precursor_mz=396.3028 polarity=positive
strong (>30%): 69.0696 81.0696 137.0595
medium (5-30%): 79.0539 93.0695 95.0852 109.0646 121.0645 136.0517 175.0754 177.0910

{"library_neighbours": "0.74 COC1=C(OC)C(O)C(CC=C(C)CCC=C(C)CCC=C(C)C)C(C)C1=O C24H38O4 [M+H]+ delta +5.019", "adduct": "[M]+", "neutral_mass": "396.3028", "candidate_formulas": "C18H42FN4O2P (+1.0 ppm), C27H40O2 (+1.3 ppm), C17H38F2N6O2 (+2.3 ppm), C22H41ClN4 (+3.5 ppm), C22H40F4O (+4.6 ppm); 11 CHNOPSFCl formulas within 5 ppm", "formula": "C27H40O2", "fragments": "177.0910 C11H13O2+, 137.0595 C8H9O2+, 93.0695 C7H9+, 81.0696 C6H9+, 69.0696 C5H9+", "diagnostic_ions": "69.0696 = prenyl cation", "class": "Lipids and lipid-like molecules > Prenol lipids > Quinone and hydroquinone lipids", "np_class": "Terpenoids > Meroterpenoids", "name": "delta-Tocotrienol", "smiles": "CC(C)=CCCC(C)=CCCC(C)=CCCC1(C)CCc2cc(O)cc(C)c2O1", "reported_from": "Oryza sativa, Garcinia multiflora and others", "instrument": "Orbitrap ID-X", "collision_energy": "NCE 60"}
